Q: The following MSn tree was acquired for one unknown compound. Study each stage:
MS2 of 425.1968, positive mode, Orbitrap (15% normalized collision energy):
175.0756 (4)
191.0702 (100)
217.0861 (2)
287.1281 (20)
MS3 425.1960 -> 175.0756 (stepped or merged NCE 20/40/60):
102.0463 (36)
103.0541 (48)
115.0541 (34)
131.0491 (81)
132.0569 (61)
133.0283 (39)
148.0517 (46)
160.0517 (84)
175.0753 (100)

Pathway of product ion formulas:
C25H29O6+ -(C14H18O4)-> C11H11O2+
Adduct	[M+H]+
Formula	C25H28O6
Smiles	COc1ccc(C=CC(=O)C(C)(C)C(=O)C=Cc2ccc(OC)c(OC)c2)cc1OC
Name	FLLL31
